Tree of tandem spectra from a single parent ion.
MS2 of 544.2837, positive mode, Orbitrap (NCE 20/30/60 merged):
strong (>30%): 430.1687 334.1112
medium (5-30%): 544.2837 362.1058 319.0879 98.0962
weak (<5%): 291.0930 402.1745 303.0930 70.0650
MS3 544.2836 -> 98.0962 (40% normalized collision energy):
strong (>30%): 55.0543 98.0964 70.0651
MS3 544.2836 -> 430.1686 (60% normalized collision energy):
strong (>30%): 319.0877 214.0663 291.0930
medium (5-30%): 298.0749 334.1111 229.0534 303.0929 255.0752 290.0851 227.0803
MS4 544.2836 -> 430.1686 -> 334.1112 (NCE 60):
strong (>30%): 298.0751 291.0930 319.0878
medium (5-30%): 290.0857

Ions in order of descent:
C27H36F2N7O3+ -(C21H24F2N6O3)-> C6H12N+
C27H36F2N7O3+ -(C6H14N2)-> C21H22F2N5O3+ -(C6H8O)-> C15H14F2N5O2+
ADDUCT	[M+H]+
FORMULA	C27H35F2N7O3
CLASS	Pyrimidodiazepines
SMILES	COc1cc(C(=O)NC2CCN(C)CC2)ccc1Nc1ncc2c(n1)N(C1CCCC1)CC(F)(F)C(=O)N2C
